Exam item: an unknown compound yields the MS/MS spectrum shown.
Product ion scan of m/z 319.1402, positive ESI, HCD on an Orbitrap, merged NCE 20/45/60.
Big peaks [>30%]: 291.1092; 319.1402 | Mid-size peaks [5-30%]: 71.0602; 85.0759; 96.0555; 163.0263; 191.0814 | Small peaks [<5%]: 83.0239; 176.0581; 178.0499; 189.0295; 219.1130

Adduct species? [M+H]+. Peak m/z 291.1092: C13H15N4O4+. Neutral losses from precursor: C2H4 (ethylene) to 291.1092. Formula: C15H18N4O4. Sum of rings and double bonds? 9. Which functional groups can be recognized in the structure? ester, methoxy, aniline nitrogen, benzene ring. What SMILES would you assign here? CCOC(=O)c1ccc(Oc2nc(OC)nc(N(C)C)n2)cc1.
